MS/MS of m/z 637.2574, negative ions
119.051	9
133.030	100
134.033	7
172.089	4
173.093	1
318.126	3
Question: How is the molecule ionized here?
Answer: [2M-H]-
Question: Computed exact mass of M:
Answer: 319.1321
Question: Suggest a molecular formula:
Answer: C19H17N3O2
Question: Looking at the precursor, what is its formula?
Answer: C38H33N6O4-
Question: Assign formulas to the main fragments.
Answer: 172.089 C10H10N3-; 133.030 C8H5O2-; 119.051 C8H7O-
Question: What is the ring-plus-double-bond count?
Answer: 13
Question: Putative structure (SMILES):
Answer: Cc1cnn(-c2ccccc2)c1NC(=O)C1COc2ccccc21
Question: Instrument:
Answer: Bruker timsTOF Pro 2
Question: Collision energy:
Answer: 60 eV
Question: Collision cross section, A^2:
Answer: 234.3
